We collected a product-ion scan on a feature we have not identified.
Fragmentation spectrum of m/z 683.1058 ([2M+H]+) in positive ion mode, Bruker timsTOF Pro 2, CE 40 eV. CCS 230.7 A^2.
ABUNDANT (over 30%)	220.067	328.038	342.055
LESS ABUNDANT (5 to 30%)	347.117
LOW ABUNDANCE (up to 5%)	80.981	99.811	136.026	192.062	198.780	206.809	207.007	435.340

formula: C13H15N3O4S2
smiles: CCc1nnc(NS(=O)(=O)c2ccc(C)c(C(=O)OC)c2)s1
